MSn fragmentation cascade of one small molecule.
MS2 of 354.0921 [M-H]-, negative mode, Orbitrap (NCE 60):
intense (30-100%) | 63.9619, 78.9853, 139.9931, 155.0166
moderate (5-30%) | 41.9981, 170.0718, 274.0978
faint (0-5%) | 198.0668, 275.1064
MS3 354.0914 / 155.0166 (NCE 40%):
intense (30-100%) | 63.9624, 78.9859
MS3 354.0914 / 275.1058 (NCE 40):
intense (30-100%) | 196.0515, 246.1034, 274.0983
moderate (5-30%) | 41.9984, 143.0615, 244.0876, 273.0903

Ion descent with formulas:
C18H16N3O3S-, minus C11H9N3O gives C7H7O2S-
C18H16N3O3S-, minus CH3O2S gives C17H13N3O-
1. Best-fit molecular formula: C18H17N3O3S
2. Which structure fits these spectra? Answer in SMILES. Cn1ccnc1-c1cccc(NC(=O)c2ccc(S(C)(=O)=O)cc2)c1
